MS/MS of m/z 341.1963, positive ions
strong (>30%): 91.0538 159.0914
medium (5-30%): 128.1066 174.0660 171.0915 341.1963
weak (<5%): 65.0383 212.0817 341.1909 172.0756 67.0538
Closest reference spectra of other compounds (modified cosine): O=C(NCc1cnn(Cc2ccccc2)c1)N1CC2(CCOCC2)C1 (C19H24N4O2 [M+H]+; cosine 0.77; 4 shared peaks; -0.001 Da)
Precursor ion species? [M+H]+
Suggest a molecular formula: C19H24N4O2
Assign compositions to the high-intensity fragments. 212.0817 C12H10N3O+, 174.0660 C9H8N3O+, 171.0915 C11H11N2+, 159.0914 C10H11N2+, 128.1066 C7H14NO+, 91.0538 C7H7+, 65.0383 C5H5+
Hydrogen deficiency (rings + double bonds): 10
Translate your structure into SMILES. O=C(NCc1cnn(Cc2ccccc2)c1)N1CCOCC2(CC2)C1
Instrument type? Orbitrap ID-X
Which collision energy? merged NCE 20/30/60
